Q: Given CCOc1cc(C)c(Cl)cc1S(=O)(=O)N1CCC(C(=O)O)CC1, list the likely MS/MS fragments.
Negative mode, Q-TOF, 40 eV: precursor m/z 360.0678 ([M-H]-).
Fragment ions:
major (over 30%) at m/z 141.012 155.999 219.985 288.047.
moderate (5 to 30%) at m/z 125.017 140.004 169.043 201.974 204.973.
minor (up to 5%) at m/z 203.965 233.006 248.015.
Ion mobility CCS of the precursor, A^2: 182.1
